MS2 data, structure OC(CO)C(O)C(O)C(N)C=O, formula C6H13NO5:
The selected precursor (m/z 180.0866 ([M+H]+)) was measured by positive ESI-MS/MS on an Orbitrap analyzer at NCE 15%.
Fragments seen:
60.0443:23[C2H6NO+] 72.0442:35[C3H6NO+] 84.0443:34[C4H6NO+] 85.0283:10[C4H5O2+] 98.0599:7[C5H8NO+] 126.0549:11[C6H8NO2+] 144.0655:23[C6H10NO3+] 162.0761:100[C6H12NO4+]
